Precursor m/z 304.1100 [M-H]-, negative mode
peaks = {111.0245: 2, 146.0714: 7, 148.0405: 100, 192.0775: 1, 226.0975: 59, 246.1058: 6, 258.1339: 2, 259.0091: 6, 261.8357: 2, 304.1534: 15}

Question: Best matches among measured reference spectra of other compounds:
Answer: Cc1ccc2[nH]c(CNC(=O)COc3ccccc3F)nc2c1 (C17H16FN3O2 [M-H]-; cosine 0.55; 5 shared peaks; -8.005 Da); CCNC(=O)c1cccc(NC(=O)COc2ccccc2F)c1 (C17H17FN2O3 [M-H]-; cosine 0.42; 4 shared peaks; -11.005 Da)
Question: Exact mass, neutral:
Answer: 305.1176
Question: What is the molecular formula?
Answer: C15H16FN3O3
Question: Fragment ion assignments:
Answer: 246.1058 C13H13FN3O-; 226.0975 C13H12N3O-; 148.0405 C8H6NO2-; 146.0714 C8H8N3-
Question: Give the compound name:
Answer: 2-(2-fluorophenoxy)-N-[(2S,3S)-2-(1H-pyrazol-5-yl)oxolan-3-yl]acetamide
Question: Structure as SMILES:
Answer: O=C(COc1ccccc1F)NC1CCOC1c1ccn[nH]1
Question: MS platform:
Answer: Bruker timsTOF Pro 2
Question: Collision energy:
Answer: 20 eV
Question: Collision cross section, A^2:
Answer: 177.8
